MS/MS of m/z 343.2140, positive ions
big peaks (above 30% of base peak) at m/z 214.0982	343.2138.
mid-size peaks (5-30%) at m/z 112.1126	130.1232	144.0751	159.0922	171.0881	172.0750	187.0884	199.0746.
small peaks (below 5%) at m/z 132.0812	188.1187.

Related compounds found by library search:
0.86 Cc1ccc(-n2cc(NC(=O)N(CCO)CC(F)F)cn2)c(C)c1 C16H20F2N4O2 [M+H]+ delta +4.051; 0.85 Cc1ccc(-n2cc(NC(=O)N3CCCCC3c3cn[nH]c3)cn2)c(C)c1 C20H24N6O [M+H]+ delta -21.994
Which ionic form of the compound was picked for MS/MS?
[M+H]+
Which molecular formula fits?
C19H26N4O2
Formula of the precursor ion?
C19H27N4O2+
Putative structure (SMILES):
Cc1ccc(-n2cc(NC(=O)N(C)CC3(O)CCCC3)cn2)c(C)c1
Which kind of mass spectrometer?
Bruker timsTOF Pro 2
Energy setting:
stepped 20/40/60 eV
CCS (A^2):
193.0
